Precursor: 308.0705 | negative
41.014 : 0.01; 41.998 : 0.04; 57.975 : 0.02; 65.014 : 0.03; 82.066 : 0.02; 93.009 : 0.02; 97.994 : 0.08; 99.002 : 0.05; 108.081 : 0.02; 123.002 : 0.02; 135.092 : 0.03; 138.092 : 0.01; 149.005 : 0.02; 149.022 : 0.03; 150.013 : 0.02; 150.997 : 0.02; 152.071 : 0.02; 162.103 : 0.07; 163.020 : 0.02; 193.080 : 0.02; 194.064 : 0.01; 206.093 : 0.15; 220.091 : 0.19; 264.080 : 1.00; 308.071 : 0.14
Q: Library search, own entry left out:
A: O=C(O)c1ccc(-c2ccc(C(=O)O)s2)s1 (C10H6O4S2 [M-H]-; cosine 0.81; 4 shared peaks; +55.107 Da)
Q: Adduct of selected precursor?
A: [M-H]-
Q: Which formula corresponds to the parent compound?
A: C13H15N3O4S
Q: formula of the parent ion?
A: C13H14N3O4S-
Q: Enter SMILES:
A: CC(C)CC(NC(=O)c1cnc2sccn2c1=O)C(=O)O
Q: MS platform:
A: Orbitrap ID-X
Q: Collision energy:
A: merged NCE 15/20/60
